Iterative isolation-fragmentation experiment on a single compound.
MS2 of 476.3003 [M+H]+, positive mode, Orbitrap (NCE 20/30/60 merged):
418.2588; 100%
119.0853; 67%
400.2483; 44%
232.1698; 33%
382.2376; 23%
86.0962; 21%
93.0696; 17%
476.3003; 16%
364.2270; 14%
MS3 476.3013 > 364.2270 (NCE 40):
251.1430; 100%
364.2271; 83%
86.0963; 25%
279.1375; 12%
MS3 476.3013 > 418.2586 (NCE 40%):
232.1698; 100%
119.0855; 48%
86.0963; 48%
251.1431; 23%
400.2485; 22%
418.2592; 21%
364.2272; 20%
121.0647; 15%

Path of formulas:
C27H42NO6+ -(C3H12O4)-> C24H30NO2+
C27H42NO6+ -(C3H6O)-> C24H36NO5+
Question: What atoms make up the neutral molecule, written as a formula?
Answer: C27H41NO6
Question: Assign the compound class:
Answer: Phenylpropanoids and polyketides / Macrolides and analogues
Question: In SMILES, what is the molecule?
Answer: CC1=CC2C=C(C)C(C)C3C(CC(C)C)NC(=O)C23OC(=O)CC2OC(C)(C)OC2C(O)CC1
